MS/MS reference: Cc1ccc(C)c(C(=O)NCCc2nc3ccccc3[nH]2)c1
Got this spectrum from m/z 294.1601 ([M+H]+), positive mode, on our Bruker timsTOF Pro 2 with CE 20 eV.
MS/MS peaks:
105.070(3) <C8H9+>
133.065(98) <C9H9O+>
145.077(100) <C9H9N2+>
276.150(13) <C18H18N3+>
294.161(97) <C18H20N3O+>
Collision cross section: 174.9
